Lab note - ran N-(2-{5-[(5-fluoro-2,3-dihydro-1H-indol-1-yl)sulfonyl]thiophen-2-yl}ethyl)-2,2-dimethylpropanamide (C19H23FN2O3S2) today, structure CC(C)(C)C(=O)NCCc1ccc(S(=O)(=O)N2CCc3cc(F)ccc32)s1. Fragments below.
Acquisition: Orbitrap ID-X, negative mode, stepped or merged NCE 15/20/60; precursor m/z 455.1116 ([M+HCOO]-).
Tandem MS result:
m/z: 44.998, 64.970, 96.003, 100.076, 136.056, 274.058, 296.022, 409.107
int: 100.0, 3.3, 2.6, 5.9, 15.4, 5.2, 9.6, 9.4
assignment: -, HO2S-, C5H4S-, C5H10NO-, -, C11H16NO3S2-, C13H11FNO2S2-, C19H22FN2O3S2-
